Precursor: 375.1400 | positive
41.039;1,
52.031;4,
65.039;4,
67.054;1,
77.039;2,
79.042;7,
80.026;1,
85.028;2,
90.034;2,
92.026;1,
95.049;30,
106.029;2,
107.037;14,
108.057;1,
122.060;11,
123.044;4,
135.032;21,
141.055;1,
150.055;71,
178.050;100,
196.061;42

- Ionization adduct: [M+NH4]+
- Suggest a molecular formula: C15H19NO9
- Main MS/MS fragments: 196.061 C9H10NO4+, 178.050 C9H8NO3+, 150.055 C8H8NO2+, 135.032 C7H5NO2+, 122.060 C7H8NO+, 107.037 C6H5NO+, 95.049 C6H7O+, 79.042 C5H5N+
- Any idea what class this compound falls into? Organooxygen compounds / Carbohydrates and carbohydrate conjugates
- What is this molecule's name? (2S,3R,4S,5S,6R)-2-[[(2R)-3-hydroxy-7-methoxy-2H-1,4-benzoxazin-2-yl]oxy]-6-(hydroxymethyl)oxane-3,4,5-triol
- Structure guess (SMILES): COc1ccc2c(c1)OC(OC1OC(CO)C(O)C(O)C1O)C(=O)N2
- Taxonomic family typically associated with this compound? Poaceae
- Which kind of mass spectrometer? Orbitrap ID-X, MSn scans merged into one pseudo-MS2
- CE: NCE 15/20/40/60 merged
